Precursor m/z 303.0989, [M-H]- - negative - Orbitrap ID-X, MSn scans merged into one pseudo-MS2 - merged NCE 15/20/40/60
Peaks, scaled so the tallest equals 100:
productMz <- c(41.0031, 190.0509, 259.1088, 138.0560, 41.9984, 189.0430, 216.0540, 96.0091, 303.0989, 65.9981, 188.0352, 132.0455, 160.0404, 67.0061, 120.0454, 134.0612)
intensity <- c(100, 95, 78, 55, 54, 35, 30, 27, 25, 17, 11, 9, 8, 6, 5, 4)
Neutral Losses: CO2 (carbon dioxide) to 259.1088
Formula: C15H16N2O5
Groups: carboxylic acid; amide; furan
Smiles: CC(C)c1cc(C(=O)N2CCc3occc3C2C(=O)O)on1
